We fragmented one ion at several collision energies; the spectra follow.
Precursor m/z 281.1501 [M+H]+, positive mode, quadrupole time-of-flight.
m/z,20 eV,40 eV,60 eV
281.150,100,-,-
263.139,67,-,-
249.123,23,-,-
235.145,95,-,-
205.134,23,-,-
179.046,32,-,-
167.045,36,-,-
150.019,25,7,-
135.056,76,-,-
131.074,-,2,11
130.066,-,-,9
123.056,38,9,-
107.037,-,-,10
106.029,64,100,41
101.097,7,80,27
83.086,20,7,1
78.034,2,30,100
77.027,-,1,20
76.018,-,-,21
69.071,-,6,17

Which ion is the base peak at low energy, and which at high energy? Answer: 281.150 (C14H21N2O4+) and 78.034 (C5H4N+), respectively.
FRAGMENTS	263.139 C14H19N2O3+; 249.123 C13H17N2O3+; 235.145 C13H19N2O2+; 205.134 C12H17N2O+; 179.046 C8H7N2O3+; 167.045 C7H7N2O3+; 150.019 C7H4NO3+; 135.056 C7H7N2O+
FORMULA	C14H20N2O4
SMILES	COC(CNC(=O)c1ccnc(C(=O)O)c1)C(C)(C)C
